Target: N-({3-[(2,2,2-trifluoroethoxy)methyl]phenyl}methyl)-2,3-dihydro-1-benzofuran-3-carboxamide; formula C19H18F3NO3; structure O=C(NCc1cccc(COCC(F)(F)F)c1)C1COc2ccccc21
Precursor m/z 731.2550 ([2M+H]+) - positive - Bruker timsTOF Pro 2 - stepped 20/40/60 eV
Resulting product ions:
266.1190 999
366.1316 718
209.0962 63
131.0500 61
Collision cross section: 253.1
